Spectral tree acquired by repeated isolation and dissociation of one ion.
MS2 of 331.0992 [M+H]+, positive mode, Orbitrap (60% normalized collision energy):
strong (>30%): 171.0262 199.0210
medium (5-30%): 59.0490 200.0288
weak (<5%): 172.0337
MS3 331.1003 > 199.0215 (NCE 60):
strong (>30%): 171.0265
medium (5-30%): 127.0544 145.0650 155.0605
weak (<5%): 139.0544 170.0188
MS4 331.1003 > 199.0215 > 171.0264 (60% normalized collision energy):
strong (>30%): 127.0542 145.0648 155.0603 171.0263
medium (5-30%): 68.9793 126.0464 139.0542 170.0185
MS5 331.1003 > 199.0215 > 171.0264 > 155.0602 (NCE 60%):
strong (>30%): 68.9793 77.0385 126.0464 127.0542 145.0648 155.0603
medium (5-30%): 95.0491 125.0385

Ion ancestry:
C18H19O4S+ -(C6H12O3)-> C12H7OS+ -(CO)-> C11H7S+
Q: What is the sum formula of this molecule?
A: C18H18O4S
Q: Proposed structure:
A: CCOC(=O)C(C)(C)Oc1cccc2c3ccccc3[s+]([O-])c12
